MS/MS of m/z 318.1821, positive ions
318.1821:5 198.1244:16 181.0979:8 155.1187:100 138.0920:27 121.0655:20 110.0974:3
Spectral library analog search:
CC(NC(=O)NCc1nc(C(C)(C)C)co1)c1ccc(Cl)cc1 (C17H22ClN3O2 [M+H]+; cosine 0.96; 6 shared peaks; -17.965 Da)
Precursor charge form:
[M+H]+
Formula:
C17H23N3O3
Major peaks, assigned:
198.1244 C9H16N3O2+; 181.0979 C9H13N2O2+; 155.1187 C8H15N2O+; 138.0920 C8H12NO+; 121.0655 C8H9O+
Please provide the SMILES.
CC(NC(=O)NCc1nc(C(C)(C)C)co1)c1cccc(O)c1
Instrument:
Bruker timsTOF Pro 2
Collision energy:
20 eV
CCS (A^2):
179.4
